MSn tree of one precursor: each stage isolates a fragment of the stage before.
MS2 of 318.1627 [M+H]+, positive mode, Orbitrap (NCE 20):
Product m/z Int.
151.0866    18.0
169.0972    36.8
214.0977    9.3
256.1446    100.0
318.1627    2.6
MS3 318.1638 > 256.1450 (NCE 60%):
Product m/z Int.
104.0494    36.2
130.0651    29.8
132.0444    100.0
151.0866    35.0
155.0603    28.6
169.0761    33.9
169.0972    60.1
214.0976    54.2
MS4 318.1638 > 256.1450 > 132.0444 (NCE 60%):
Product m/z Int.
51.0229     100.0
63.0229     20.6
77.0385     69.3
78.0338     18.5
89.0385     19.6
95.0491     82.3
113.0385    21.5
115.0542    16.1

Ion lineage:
C17H24N3OS+ -(C2H6S)-> C15H18N3O+ -(C7H12N2)-> C8H6NO+
Best-fit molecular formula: C17H23N3OS
Best-matching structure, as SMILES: CCSCc1cccc(NC(=O)c2cc(C(C)C)n(C)n2)c1
